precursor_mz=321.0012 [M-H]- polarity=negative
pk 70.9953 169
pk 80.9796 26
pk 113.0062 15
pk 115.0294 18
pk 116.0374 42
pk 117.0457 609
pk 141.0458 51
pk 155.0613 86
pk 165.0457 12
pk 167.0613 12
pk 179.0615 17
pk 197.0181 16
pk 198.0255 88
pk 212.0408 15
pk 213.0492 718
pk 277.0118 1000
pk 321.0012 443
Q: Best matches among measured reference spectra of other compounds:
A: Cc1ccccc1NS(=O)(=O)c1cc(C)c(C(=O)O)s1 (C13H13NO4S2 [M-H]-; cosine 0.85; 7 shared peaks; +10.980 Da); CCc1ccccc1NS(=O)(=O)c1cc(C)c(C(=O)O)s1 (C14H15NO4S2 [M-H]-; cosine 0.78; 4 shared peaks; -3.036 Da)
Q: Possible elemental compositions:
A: C13H10N2O4S2 (+0.9 ppm), C11H12FO6PS (+2.6 ppm), C16H3F5O2 (+9.8 ppm); 100 CHNOPSFCl formulas within 10 ppm
Q: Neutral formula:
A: C13H10N2O4S2
Q: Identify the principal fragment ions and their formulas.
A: 277.0118 C12H9N2O2S2-, 117.0457 C7H5N2-
Q: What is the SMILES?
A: Cc1cc(S(=O)(=O)Nc2cccc(C#N)c2)sc1C(=O)O
Q: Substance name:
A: 5-[(3-cyanophenyl)sulfamoyl]-3-methylthiophene-2-carboxylic acid
Q: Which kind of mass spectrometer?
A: Bruker timsTOF Pro 2
Q: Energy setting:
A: stepped 20/40/60 eV
Q: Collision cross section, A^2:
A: 166.7
